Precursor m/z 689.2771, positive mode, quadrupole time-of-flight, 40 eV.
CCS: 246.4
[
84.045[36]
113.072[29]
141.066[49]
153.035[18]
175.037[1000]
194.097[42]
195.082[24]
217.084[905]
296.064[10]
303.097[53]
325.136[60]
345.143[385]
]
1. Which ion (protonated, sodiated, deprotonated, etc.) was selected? [2M+H]+
2. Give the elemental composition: C16H19F3N2O3
3. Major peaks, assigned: 325.136 C16H19F2N2O3+; 217.084 C11H12F3O+; 194.097 C11H13FNO+; 175.037 C8H6F3O+; 141.066 C6H9N2O2+; 84.045 C4H6NO+
4. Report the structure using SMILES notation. CC(C)Oc1ccc(CNC(=O)C2CCC(=O)N2)c(C(F)(F)F)c1
